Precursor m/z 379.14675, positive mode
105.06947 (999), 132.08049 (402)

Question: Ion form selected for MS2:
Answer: [M+H]+
Question: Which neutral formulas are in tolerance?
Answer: C19H20F2N2O4 (+1.0 ppm), C16H24ClF5O2 (+2.6 ppm), C14H29ClF2N2OS2 (+4.5 ppm); 60 CHNOPSFCl formulas within 5 ppm
Question: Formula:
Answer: C19H20F2N2O4
Question: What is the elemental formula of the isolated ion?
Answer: C19H21F2N2O4+
Question: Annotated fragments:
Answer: 132.08049 C9H10N+, 105.06947 C8H9+
Question: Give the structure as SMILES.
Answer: O=C(CC(NCCc1ccccc1)C(=O)O)Nc1ccc(OC(F)F)cc1
Question: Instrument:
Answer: Orbitrap ID-X
Question: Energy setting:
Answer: 60% (normalized)
